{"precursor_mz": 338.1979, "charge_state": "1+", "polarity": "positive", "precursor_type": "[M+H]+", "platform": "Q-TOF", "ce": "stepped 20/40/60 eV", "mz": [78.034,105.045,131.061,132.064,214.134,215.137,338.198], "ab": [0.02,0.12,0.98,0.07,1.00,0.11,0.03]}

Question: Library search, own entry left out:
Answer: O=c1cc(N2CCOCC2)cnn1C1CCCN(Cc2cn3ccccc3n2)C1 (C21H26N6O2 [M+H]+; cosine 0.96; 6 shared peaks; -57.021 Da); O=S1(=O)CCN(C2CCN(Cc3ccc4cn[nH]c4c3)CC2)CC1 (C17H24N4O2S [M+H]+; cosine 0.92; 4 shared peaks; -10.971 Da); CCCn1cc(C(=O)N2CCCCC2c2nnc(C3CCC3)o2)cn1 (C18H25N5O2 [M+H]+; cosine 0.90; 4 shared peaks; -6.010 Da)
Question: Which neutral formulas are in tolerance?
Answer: C19H23N5O (+1.1 ppm), C11H27N7O3S (+3.0 ppm), C17H28N3O2P (-3.8 ppm); 24 CHNOPSFCl formulas within 10 ppm
Question: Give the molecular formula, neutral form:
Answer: C19H23N5O
Question: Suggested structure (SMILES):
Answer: c1ccn2cc(CN3CCCCC3c3nnc(C4CCC4)o3)nc2c1
